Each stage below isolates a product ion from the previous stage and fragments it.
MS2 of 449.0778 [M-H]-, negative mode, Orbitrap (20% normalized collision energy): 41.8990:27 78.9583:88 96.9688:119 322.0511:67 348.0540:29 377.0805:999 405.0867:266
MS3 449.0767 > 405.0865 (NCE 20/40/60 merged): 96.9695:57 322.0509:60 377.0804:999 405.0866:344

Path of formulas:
C17H15FN6O6P- -(CO2)-> C16H15FN6O4P-
{"formula": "C17H16FN6O6P", "class": "Phenylpyridines", "name": "Tedizolid phosphate", "smiles": "c1c(N2CC(COP(=O)(O)O)OC2=O)ccc(-c2ccc(-c3nnn(C)n3)nc2)c1F"}
